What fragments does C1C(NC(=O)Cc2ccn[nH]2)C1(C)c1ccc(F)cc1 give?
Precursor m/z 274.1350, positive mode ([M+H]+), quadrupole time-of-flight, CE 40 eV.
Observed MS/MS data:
81.045; 82 | 83.030; 3 | 103.055; 13 C8H7+ | 109.045; 100 C7H6F+ | 121.046; 3 C8H6F+ | 123.061; 21 C8H8F+ | 127.055; 2 C10H7+ | 128.063; 3 | 129.070; 9 C10H9+ | 133.045; 3 C9H6F+ | 134.053; 16 C9H7F+ | 147.061; 9 C10H8F+ | 149.076; 54 C10H10F+ | 151.080; 14 C9H10FN+ | 166.103; 20 C10H13FN+
